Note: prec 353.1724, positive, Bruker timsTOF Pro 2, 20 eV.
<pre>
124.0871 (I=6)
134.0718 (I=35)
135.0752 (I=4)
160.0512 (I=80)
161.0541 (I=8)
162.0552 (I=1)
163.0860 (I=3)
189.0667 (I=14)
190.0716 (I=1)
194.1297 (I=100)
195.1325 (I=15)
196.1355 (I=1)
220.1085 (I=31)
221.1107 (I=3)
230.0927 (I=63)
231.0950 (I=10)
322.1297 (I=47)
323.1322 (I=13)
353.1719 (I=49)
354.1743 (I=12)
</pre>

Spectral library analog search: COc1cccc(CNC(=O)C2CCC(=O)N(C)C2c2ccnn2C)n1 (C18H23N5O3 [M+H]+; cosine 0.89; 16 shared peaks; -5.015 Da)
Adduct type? [M+H]+
Which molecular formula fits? C18H20N6O2
Precursor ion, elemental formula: C18H21N6O2+
Assigned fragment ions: 230.0927 C12H12N3O2+; 194.1297 C10H16N3O+; 160.0512 C8H6N3O+
Identify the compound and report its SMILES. n1(C)nccc1C1C(C(=O)Nc2nc3ccccc3[nH]2)CCC(=O)N1C
